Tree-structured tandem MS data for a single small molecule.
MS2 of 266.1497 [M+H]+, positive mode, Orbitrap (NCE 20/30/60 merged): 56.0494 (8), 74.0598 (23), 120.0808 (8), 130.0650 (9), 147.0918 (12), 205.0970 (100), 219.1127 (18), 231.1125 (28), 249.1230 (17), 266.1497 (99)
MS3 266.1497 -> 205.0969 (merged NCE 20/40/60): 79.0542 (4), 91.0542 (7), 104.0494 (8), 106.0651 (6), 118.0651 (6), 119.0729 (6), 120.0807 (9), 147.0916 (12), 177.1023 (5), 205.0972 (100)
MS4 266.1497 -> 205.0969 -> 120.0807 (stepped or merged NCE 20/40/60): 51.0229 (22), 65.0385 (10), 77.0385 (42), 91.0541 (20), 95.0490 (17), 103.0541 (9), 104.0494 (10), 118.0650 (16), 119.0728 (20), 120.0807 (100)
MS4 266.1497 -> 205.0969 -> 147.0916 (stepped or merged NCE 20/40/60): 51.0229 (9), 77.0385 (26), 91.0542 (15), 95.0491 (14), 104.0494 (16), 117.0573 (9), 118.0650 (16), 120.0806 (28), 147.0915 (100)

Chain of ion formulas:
C13H20N3O3+ -(C2H7NO)-> C11H13N2O2+ -(C3H3NO2)-> C8H10N+
C13H20N3O3+ -(C2H7NO)-> C11H13N2O2+ -(C2H2O2)-> C9H11N2+
formula: C13H19N3O3
smiles: NCC(O)CNc1ccc(N2CCOCC2=O)cc1
